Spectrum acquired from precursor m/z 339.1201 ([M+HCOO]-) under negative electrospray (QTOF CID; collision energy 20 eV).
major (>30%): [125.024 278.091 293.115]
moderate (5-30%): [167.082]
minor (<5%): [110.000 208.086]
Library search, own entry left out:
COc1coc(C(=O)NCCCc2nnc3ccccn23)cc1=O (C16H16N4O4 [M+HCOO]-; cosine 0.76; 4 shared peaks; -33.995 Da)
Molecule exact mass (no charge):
294.1216
Formula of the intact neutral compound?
C14H18N2O5
Which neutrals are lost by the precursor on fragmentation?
CH2O2 (formic acid from the adduct) to 293.115
RDBE:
7
Q: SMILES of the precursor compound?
C1CCN(C(=O)c2cc(=O)c(OC)co2)C(C(=O)NC)C1
